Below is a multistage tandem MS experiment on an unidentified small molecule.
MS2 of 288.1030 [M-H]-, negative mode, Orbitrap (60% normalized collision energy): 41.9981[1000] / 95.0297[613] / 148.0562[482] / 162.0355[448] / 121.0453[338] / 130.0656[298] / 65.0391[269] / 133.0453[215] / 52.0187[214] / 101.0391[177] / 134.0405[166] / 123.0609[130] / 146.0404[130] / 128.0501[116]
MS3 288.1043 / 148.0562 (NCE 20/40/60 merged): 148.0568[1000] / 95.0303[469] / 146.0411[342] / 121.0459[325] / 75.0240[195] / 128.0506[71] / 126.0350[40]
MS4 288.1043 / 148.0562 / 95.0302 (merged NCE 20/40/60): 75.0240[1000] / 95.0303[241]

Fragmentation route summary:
C16H15FNO3-, minus C7H8O3 gives C9H7FN-, minus C3H3N gives C6H4F-
{"formula": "C16H16FNO3", "smiles": "O=C(O)c1ccc(F)c2c1CN(C(=O)C1CC=CC1)CC2"}
